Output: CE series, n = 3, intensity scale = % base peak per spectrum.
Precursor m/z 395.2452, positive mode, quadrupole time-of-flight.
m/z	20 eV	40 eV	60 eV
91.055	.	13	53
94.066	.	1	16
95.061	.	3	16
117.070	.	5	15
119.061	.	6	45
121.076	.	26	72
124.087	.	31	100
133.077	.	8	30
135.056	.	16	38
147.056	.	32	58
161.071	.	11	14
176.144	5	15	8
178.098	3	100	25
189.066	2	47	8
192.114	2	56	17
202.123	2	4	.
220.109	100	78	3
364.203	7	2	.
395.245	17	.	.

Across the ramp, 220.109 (C11H14N3O2+) is the base peak at the low end and 124.087 (C6H10N3+) at the high end.
Precursor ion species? [M+H]+
Which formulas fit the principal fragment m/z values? 220.109 C11H14N3O2+; 192.114 C10H14N3O+; 189.066 C10H9N2O2+; 178.098 C9H12N3O+; 176.144 C12H18N+; 161.071 C9H9N2O+; 147.056 C8H7N2O+; 135.056 C7H7N2O+
State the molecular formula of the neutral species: C23H30N4O2
Structure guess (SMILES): C(=O)(C1CCC(=O)N(C)C1c1cnn(C)c1)N1CCC(Cc2ccccc2)CC1
Identity: 5-(4-benzylpiperidine-1-carbonyl)-1-methyl-6-(1-methyl-1H-pyrazol-4-yl)piperidin-2-one
